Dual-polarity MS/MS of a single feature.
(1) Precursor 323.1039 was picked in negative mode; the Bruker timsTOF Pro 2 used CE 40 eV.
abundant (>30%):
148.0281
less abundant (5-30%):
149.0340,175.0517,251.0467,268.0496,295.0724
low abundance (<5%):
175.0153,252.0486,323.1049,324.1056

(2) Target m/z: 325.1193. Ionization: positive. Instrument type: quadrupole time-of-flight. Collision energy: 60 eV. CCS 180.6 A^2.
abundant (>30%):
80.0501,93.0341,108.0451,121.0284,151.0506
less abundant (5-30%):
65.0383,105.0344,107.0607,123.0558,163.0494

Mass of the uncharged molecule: 324.1112 from 323.1039 as [M-H]-; 324.1120 from 325.1193 as [M+H]+.
Candidate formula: C18H16N2O4
Annotate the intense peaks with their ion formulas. from the [M-H]- precursor, 295.0724 C16H11N2O4-; 268.0496 C14H8N2O4-; 251.0467 C14H7N2O3-; 175.0153 C8H3N2O3-; 148.0281 C7H4N2O2-
Report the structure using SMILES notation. O(c1ccccc1C(=O)Nc1ccc2oc(=O)[nH]c2c1)C1CCC1
